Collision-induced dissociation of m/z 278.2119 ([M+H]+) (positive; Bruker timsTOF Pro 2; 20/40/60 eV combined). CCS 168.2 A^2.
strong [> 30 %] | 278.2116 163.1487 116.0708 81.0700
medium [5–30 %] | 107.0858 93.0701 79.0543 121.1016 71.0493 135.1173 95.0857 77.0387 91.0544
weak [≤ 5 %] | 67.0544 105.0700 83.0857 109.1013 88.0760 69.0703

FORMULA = C17H27NO2
SMILES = CC(NC(=O)C1CCCO1)C12CC3CC(CC(C3)C1)C2
